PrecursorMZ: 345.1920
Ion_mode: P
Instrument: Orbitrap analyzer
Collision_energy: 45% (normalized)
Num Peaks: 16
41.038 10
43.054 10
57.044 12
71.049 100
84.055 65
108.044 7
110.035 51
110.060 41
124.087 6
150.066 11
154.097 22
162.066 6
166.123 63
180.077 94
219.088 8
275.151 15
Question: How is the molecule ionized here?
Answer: [M+H]+
Question: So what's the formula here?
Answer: C18H24N4O3
Question: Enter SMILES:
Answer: CCCCOc1ccc(NC(=O)Nc2cnn(C3CCOC3)c2)cc1
